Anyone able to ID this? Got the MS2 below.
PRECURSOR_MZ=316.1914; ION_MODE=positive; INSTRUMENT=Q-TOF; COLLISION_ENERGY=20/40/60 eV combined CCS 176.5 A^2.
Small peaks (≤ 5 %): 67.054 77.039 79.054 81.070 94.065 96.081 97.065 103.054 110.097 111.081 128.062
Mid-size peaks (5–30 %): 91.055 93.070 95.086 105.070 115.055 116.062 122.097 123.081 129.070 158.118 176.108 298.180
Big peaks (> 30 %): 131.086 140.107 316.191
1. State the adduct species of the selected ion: [M+H]+
2. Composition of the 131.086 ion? C10H11+
3. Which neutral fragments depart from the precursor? H2O (water) to 298.180
4. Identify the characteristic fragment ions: 91.055 = benzyl/tropylium
5. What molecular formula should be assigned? C19H25NO3
6. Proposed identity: 2-(2,3-dihydro-1H-inden-5-yl)-N-[(1R,3R)-3-hydroxy-7-oxaspiro[3.5]nonan-1-yl]acetamide
7. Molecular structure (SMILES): O=C(Cc1ccc2c(c1)CCC2)NC1CC(O)C12CCOCC2
